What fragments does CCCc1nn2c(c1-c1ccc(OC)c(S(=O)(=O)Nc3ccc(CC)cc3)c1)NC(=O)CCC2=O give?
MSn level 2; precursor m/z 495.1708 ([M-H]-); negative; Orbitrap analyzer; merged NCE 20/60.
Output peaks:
96.0086	170	C4H2NO2-
119.0736	157	C8H9N-
120.0814	366	C8H10N-
228.1138	162	C13H14N3O-
238.1345	383	C15H16N3-
266.1296	431	C16H16N3O-
282.1245	358	C16H16N3O2-
296.1040	226	C16H14N3O3-
310.1197	556	C17H16N3O3-
312.0990	146
435.1506	157
495.1710	999	C25H27N4O5S-
